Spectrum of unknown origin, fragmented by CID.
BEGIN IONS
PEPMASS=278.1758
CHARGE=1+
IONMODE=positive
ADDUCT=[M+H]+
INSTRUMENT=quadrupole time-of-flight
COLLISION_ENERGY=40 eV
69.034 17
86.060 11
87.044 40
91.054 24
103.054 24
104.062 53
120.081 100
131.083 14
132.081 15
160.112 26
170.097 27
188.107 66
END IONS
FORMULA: C16H23NO3
SMILES: CC1(C)COC(c2ccccc2)CN1CCCC(=O)O
